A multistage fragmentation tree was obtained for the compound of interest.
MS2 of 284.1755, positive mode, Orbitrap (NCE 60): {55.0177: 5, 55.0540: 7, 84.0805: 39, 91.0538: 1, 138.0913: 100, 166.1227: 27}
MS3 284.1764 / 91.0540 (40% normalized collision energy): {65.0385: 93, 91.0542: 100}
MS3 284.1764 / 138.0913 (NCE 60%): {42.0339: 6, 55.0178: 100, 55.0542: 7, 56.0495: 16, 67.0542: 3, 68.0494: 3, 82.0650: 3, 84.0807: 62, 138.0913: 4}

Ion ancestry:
C17H22N3O+, minus C9H10N2 gives C8H12NO+
{"adduct": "[M+H]+", "formula": "C17H21N3O", "smiles": "O=C(C1CCC1)N1CCCC1Cn1cnc2ccccc21"}
